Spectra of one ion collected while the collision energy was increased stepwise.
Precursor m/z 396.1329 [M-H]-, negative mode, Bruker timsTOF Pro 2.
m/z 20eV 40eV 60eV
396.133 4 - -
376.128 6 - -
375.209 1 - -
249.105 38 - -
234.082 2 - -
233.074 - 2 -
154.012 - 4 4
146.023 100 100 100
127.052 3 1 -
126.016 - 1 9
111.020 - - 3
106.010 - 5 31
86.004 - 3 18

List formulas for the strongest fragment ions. 249.105 C13H14FN2O2-; 146.023 C6H3F3N-; 106.010 C6HFN-
Give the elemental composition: C19H19F4N3O2
Annotated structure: CN(CC(=O)NCCc1ccc(F)cc1)CC(=O)Nc1ccc(F)c(F)c1F
